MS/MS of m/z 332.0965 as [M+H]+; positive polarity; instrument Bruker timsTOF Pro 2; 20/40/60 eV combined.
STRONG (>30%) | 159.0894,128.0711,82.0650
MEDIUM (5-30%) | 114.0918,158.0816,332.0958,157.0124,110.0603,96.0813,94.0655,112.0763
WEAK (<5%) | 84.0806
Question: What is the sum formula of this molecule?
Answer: C14H18FNO5S
Question: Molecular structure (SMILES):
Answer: Cc1ccc(S(=O)(=O)N2CC(C)(C)OCC2C(=O)O)cc1F
